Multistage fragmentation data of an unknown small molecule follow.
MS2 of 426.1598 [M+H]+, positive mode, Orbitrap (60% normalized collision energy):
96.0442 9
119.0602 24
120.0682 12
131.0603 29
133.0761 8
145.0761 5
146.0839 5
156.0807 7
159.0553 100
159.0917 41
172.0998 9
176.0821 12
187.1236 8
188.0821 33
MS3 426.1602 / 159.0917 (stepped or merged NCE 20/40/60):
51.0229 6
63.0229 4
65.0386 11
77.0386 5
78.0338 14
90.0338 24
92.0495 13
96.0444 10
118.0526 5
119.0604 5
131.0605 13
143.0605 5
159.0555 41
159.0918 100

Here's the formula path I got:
C21H24N5O3S+, minus C11H13N3O3S gives C10H11N2+
formula: C21H23N5O3S
smiles: Cc1nc2ccccn2c1C(=O)N1CCC(N2c3ccccc3N(C)S2(=O)=O)CC1
